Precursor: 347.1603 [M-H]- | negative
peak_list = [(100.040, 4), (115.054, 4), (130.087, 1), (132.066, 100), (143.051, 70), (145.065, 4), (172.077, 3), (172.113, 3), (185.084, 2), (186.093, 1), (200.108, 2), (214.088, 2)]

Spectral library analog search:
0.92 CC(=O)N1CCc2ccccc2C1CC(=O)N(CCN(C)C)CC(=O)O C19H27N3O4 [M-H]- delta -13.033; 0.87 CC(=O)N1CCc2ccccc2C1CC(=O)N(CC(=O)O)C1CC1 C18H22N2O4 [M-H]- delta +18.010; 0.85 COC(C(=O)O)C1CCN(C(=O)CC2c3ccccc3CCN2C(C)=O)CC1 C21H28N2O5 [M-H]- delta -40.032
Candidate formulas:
C18H24N2O5 (-2.7 ppm), C11H22ClFN10 (-7.4 ppm), C17H29ClO5 (-8.0 ppm); 54 CHNOPSFCl formulas within 10 ppm
Give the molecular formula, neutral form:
C18H24N2O5
Q: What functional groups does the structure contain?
carboxylic acid; amide; methoxy; benzene ring
Report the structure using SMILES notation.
COCCN(CC(=O)O)C(=O)CC1c2ccccc2CCN1C(C)=O
Instrument:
Bruker timsTOF Pro 2
Collision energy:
40 eV
Collision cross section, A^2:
182.8
